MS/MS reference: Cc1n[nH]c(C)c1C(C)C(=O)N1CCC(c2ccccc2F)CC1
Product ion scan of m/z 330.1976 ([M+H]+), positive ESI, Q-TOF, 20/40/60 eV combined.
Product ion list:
# Ion m/z	I	annotation
68.050	0.03	C4H6N+
82.065	0.04	C5H8N+
83.072	0.06	C5H9N+
123.092	0.94	C7H11N2+
148.113	0.02
180.119	0.09	C11H15FN+
330.198	1.00	C19H25FN3O+
